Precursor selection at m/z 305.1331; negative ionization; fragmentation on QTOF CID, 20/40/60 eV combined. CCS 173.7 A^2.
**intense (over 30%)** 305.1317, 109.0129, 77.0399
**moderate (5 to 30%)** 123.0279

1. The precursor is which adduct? [M-H]-
2. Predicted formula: C16H22N2O2S
3. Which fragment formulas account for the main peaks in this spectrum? 123.0279 C7H7S-; 109.0129 C6H5S-; 77.0399 C6H5-
4. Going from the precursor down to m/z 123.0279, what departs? C9H14N2O2
5. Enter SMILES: CC(C)(NC(=O)CSc1ccccc1)C(=O)N1CCCC1
